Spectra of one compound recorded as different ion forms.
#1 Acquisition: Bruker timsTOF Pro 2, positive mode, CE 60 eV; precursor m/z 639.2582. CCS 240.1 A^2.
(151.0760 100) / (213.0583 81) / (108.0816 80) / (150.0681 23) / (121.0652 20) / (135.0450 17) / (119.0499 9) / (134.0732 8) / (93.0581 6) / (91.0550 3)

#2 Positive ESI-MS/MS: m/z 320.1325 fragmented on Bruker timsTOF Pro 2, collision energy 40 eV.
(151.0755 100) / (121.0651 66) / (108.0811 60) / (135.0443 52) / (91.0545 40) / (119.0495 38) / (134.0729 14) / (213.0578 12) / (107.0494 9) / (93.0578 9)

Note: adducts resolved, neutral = 319.1255 from 639.2582 as [2M+H]+, 319.1252 from 320.1325 as [M+H]+.
FORMULA: C17H21NO3S
FRAGMENTS: from the [2M+H]+ precursor, 213.0583 C10H13O3S+, 134.0732 C9H10O+, 108.0816 C7H10N+, 93.0581 C6H7N+
SMILES: N(c1cccc(C)c1)C(C)c1ccc(S(C)(=O)=O)c(OC)c1
